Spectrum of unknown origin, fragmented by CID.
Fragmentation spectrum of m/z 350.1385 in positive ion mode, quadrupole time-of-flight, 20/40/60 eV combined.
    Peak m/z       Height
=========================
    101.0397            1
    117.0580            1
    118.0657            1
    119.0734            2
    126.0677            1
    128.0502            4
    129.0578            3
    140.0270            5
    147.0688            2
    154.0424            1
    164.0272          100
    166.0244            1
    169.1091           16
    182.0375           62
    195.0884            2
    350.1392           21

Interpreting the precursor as [M+H]+ gives M = 350.1385 - 1.0073, i.e. 349.1312 Da.
Mass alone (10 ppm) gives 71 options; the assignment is C16H20ClN5O2, error +1.9 ppm, RDBE 9.
Interpreting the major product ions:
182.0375 C9H9ClNO+, loss of C7H12N4O
169.1091 C7H13N4O+, loss of C9H8ClNO
164.0272 C9H7ClN+, loss of C7H14N4O2
140.0270 C7H7ClN+, loss of C9H14N4O2
129.0578 C9H7N+, loss of C7H14ClN4O2
128.0502 C9H6N+, loss of C7H15ClN4O2
Give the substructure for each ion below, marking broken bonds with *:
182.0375 *C(=O)c1cc(Cl)ccc1NCC
169.1091 *N1CCOC(c2nc(C)n[nH]2)C1
140.0270 *CNc1ccc(Cl)cc1*
Assigned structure CCNc1ccc(Cl)cc1C(=O)N1CCOC(c2nc(C)n[nH]2)C1; molecular formula C16H20ClN5O2.
